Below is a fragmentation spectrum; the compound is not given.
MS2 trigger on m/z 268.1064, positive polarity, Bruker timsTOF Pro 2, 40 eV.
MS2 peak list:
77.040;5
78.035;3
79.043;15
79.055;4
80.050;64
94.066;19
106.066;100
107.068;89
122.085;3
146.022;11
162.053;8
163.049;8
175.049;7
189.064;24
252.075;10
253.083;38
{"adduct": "[M+H]+", "neutral_mass": "267.0983", "precursor_ion": "C13H13F3N3+", "fragments": "253.083 C12H10F3N3+; 106.066 C7H8N+; 80.050 C5H6N+", "neutral_losses": "CH3 (a methyl radical) to 253.083", "formula": "C13H12F3N3", "rdbe": "8", "groups": "aniline nitrogen, pyridine, trifluoromethyl", "smiles": "CC(Nc1ccc(C(F)(F)F)cn1)c1ccncc1"}
